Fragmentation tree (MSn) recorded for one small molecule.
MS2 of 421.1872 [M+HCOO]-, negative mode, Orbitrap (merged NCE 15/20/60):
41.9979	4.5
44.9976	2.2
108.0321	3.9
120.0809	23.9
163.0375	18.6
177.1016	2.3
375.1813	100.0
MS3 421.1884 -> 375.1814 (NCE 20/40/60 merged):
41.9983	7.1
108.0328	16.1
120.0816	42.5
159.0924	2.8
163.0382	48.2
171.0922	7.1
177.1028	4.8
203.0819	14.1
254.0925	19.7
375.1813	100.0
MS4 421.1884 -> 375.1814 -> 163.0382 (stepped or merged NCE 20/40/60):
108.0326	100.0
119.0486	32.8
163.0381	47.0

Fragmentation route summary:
C23H25N4O4- -(CH2O2)-> C22H23N4O2- -(C15H18N)-> C7H5N3O2-
Molecular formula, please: C22H24N4O2. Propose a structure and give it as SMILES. Cc1cccc(C)c1NC(=O)CNC(=O)c1cnn(Cc2ccccc2)c1C.
